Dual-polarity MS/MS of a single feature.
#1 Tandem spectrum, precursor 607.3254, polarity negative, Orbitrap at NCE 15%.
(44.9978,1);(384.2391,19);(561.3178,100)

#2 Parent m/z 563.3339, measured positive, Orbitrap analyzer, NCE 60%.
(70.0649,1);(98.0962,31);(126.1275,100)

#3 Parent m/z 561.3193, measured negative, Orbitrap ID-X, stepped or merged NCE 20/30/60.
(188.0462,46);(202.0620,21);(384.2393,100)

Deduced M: 562.3272 from 607.3254 as [M+HCOO]-, 562.3266 from 563.3339 as [M+H]+, 562.3266 from 561.3193 as [M-H]-.
Give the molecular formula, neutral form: C31H42N6O4
Formula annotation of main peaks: from the [M-H]- precursor, 384.2393 C21H30N5O2-; 202.0620 C10H8N3O2-; 188.0462 C9H6N3O2-
What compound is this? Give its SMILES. COc1cc2c(N3CCN(C(=O)Nc4ccc(OC(C)C)cc4)CC3)ncnc2cc1OCCCN1CCCCC1
Identity: Tandutinib
